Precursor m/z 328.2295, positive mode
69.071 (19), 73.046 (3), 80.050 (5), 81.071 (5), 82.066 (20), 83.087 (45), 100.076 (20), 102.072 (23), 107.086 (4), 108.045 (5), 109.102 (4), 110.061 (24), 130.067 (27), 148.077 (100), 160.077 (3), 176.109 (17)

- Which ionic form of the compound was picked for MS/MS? [M+H]+
- Candidate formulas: C18H33NO2S (-3.0 ppm), C16H27F2N5 (-3.8 ppm), C18H30FNO3 (+3.8 ppm), C11H27F2N7O2 (+8.5 ppm); 15 CHNOPSFCl formulas within 10 ppm
- Empirical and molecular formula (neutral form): C18H30FNO3
- Structural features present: ester, amide, pyrrolidine
- Structure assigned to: ethyl 2-fluoro-2-[1-(3,3,5-trimethylcyclohexanecarbonyl)pyrrolidin-3-yl]acetate
- Translate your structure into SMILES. CCOC(=O)C(F)C1CCN(C(=O)C2CC(C)CC(C)(C)C2)C1
- Instrument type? Bruker timsTOF Pro 2
- CE: 60 eV
